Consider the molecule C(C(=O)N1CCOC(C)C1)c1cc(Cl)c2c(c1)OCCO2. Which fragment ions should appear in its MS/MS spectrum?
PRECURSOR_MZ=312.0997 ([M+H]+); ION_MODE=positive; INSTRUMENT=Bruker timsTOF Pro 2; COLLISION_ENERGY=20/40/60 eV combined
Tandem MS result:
STRONG [> 30 %]: 102.0919 [C5H12NO+], 183.0210 [C9H8ClO2+], 312.1000 [C15H19ClNO4+]
MEDIUM [5–30 %]: 75.0230 [C6H3+], 84.0806 [C5H10N+], 91.0545 [C7H7+], 111.0003 [C6H4Cl+], 155.0263 [C8H8ClO+], 157.0056 [C7H6ClO2+], 165.0107 [C9H6ClO+]
WEAK [≤ 5 %]: 102.0463 [C8H6+], 119.0496 [C8H7O+], 127.0316 [C7H8Cl+], 138.9950 [C7H4ClO+], 198.0667 [C10H13ClNO+], 257.0456 [C11H12ClNO4+]
CCS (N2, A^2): 173.6
